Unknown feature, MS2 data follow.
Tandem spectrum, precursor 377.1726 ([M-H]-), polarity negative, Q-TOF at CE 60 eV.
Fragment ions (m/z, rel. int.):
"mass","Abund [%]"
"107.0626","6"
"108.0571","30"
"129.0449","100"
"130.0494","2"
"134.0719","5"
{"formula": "C20H22N6O2", "smiles": "COC1CC(CNC(=O)c2cnc3cnccc3c2)N(c2cc(C)ncn2)C1"}
